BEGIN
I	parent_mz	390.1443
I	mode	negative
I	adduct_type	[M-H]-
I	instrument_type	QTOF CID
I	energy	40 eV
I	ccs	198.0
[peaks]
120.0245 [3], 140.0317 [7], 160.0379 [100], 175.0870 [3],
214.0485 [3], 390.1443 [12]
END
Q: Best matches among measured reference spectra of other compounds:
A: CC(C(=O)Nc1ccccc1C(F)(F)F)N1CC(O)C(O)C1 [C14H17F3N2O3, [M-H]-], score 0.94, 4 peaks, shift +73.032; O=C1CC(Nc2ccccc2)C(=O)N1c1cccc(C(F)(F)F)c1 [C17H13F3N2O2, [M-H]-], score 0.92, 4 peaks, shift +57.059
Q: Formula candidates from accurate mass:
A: C20H20F3N3O2 (+2.1 ppm), C13H31FN3O3PS2 (-3.3 ppm), C23H19F2N3O (+5.0 ppm), C20H26NO5P (-8.4 ppm), C12H21F4N5O5 (+9.4 ppm); 111 CHNOPSFCl formulas within 10 ppm
Q: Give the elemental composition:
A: C20H20F3N3O2
Q: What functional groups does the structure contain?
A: amide; lactam; aniline nitrogen; benzene ring; trifluoromethyl
Q: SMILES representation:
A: CC(Nc1ccc(N2CCCC2=O)cc1)C(=O)Nc1ccccc1C(F)(F)F
